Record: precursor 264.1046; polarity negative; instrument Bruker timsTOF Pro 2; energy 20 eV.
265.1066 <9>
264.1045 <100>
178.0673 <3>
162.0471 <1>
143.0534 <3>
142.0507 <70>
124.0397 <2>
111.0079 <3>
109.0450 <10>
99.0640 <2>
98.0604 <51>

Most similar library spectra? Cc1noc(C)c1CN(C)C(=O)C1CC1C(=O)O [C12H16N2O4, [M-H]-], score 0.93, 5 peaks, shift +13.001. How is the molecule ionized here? [M-H]-. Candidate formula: C14H16FNO3. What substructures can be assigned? carboxylic acid, amide, benzene ring, aryl fluoride. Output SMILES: CN(CCc1ccc(F)cc1)C(=O)C1CC1C(=O)O.
